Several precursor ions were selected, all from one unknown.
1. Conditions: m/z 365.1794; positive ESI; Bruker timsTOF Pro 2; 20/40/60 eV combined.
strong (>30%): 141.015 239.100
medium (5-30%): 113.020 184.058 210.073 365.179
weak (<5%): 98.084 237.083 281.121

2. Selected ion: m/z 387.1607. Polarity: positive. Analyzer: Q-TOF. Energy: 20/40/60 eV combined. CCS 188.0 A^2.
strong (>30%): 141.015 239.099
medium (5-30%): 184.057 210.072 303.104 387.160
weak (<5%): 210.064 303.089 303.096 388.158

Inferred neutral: 364.1721 from 365.1794 as [M+H]+; 364.1715 from 387.1607 as [M+Na]+
- Which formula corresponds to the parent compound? C18H22F2N4O2
- Annotate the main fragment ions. from the [M+H]+ precursor, 239.100 C12H13F2N2O+, 210.073 C11H10F2NO+, 184.058 C9H8F2NO+, 141.015 C7H3F2O+, 113.020 C6H3F2+
- What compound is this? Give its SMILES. CC(C)Cc1nc(CN2CCN(C(=O)c3cc(F)ccc3F)CC2)no1
